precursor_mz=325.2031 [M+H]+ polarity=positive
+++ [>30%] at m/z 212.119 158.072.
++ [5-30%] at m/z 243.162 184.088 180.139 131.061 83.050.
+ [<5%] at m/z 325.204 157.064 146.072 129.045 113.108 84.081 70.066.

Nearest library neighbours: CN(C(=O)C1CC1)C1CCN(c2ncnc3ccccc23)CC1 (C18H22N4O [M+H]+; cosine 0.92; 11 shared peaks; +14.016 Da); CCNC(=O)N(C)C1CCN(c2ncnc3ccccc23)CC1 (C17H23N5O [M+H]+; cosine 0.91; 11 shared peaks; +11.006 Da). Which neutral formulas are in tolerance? C19H24N4O (+2.5 ppm), C15H29FO6 (+3.1 ppm), C15H32O5S (-3.8 ppm), C13H26F2N4O3 (-4.5 ppm), C14H30FN2O3P (-6.1 ppm); 24 CHNOPSFCl formulas within 10 ppm. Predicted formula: C19H24N4O. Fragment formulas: 243.162 C14H19N4+, 212.119 C13H14N3+, 184.088 C11H10N3+, 180.139 C11H18NO+, 158.072 C9H8N3+, 146.072 C8H8N3+, 131.061 C8H7N2+, 83.050 C5H7O+. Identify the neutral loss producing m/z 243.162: C5H6O. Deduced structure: CC1CC1C(=O)N(C)C1CCN(c2ncnc3ccccc23)CC1. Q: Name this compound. N,2-dimethyl-N-[1-(quinazolin-4-yl)piperidin-4-yl]cyclopropane-1-carboxamide. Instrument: Bruker timsTOF Pro 2. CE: 40 eV. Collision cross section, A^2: 180.5.
